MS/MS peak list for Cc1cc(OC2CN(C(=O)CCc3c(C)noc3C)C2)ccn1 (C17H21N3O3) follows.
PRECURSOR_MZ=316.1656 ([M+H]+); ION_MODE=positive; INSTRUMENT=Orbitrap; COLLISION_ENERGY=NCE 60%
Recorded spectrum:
42.0336 = 3 [C2H4N+]; 43.0177 = 4 [C2H3O+]; 56.0492 = 10 [C3H6N+]; 68.0491 = 17 [C4H6N+]; 82.0647 = 6 [C5H8N+]; 83.0487 = 3 [C5H7O+]; 110.0596 = 100 [C6H8NO+]; 152.0704 = 35 [C8H10NO2+]
